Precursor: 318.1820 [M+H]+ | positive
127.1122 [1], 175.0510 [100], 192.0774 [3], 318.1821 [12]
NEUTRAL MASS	317.1739
CANDIDATE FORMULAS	C9H25ClFN7O2 (+1.6 ppm), C17H23N3O3 (+2.5 ppm), C11H25F2N3O5 (-4.7 ppm), C14H24F5NO (-9.7 ppm); 22 CHNOPSFCl formulas within 10 ppm
FORMULA	C17H23N3O3
GROUPS	amide, methoxy, pyridine, pyrazole
SMILES	COc1cccn2ncc(C(=O)NC(C)(C)C3CCCCO3)c12
NAME	4-methoxy-N-[2-(oxan-2-yl)propan-2-yl]pyrazolo[1,5-a]pyridine-3-carboxamide
INSTRUMENT	Bruker timsTOF Pro 2
COLLISION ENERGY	20 eV
CCS	173.6
